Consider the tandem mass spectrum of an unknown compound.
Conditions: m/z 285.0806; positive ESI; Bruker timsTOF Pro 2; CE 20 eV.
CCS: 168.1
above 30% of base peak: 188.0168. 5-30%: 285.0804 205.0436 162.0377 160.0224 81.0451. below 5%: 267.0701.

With [M+H]+ as the ion type, we get M = 285.0806 - 1.0073 = 284.0733.
Formula: C14H12N4OS, +0.5 ppm, RDBE 11 (one of 40 candidates at 10 ppm).
Observed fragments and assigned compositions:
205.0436 C10H9N2OS+, loss of C4H4N2
188.0168 C10H6NOS+, loss of C4H7N3
162.0377 C9H8NS+, loss of C5H5N3O
160.0224 C9H6NS+, loss of C5H7N3O
81.0451 C4H5N2+, loss of C10H8N2OS
All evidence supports C14H12N4OS with the connectivity O=C(NCc1cc[nH]n1)c1cnc(-c2ccccc2)s1.
Remember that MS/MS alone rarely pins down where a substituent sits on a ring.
